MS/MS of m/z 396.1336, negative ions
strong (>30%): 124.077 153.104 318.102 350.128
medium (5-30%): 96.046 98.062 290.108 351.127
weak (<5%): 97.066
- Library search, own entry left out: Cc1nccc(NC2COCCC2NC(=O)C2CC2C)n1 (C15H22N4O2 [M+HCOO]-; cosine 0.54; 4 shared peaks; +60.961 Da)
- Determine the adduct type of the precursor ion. [M+HCOO]-
- Determine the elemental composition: C17H22ClN3O3
- Can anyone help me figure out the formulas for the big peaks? 350.128 C17H21ClN3O3-, 153.104 C8H13N2O-, 124.077 C7H10NO-
- Top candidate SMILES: COc1cc(Cl)ccc1CNC(=O)N1CC(NC(=O)C2CCC2)C1
- Identity: N-[(4-chloro-2-methoxyphenyl)methyl]-3-cyclobutaneamidoazetidine-1-carboxamide
- MS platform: Bruker timsTOF Pro 2
- Energy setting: stepped 20/40/60 eV
- Collision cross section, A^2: 197.3
